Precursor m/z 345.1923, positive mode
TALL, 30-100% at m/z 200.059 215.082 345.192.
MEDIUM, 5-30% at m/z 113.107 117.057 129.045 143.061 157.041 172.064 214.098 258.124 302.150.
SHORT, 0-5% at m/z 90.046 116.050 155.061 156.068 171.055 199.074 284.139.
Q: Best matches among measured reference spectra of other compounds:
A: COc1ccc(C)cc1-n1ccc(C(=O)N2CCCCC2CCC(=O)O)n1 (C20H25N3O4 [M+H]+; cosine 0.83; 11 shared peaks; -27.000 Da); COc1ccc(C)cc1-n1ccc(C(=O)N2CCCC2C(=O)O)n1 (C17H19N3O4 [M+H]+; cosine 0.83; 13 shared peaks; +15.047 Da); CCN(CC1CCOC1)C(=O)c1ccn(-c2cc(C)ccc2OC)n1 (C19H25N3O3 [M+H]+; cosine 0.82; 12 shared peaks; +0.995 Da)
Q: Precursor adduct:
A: [M+H]+
Q: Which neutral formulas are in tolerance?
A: C18H24N4O3 (+0.5 ppm), C11H21FN10O2 (+5.0 ppm), C16H21FN8 (-6.7 ppm), C18H24F4N2 (-7.4 ppm), C13H30F2N4S2 (-8.6 ppm); 44 CHNOPSFCl formulas within 10 ppm
Q: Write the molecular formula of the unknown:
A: C18H24N4O3
Q: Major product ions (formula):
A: 302.150 C16H20N3O3+; 258.124 C14H16N3O2+; 215.082 C12H11N2O2+; 200.059 C11H8N2O2+; 143.061 C9H7N2+
Q: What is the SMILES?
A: COc1ccc(C)cc1-n1ccc(C(=O)N2CCN(CCO)CC2)n1
Q: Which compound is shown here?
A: 2-{4-[1-(2-methoxy-5-methylphenyl)-1H-pyrazole-3-carbonyl]piperazin-1-yl}ethan-1-ol
Q: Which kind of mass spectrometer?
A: Bruker timsTOF Pro 2
Q: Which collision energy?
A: 20/40/60 eV combined
Q: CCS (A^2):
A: 190.1
